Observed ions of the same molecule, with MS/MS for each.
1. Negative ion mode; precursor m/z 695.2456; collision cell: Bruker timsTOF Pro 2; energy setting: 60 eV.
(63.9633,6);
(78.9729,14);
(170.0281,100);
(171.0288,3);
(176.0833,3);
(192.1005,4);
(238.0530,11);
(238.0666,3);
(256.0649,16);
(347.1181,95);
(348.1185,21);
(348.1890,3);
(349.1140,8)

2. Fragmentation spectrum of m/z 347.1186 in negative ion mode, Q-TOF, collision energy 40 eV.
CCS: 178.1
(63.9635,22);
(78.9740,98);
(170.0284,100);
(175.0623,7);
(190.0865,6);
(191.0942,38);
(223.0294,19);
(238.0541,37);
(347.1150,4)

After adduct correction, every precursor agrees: 348.1264 from 695.2456 as [2M-H]-; 348.1259 from 347.1186 as [M-H]-.
- Which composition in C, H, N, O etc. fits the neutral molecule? C16H20N4O3S
- Exercise: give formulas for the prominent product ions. from the [M-H]- precursor, 238.0541 C11H12NO3S-; 191.0942 C9H11N4O-; 170.0284 C7H8NO2S-; 78.9740 HNO2S-; 63.9635 O2S-
- Propose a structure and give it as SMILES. CN1C(=O)CC(NS(=O)(=O)Cc2ccccc2)C1c1ccnn1C
- Name: N-[(2R,3R)-1-methyl-2-(1-methyl-1H-pyrazol-5-yl)-5-oxopyrrolidin-3-yl]-1-phenylmethanesulfonamide
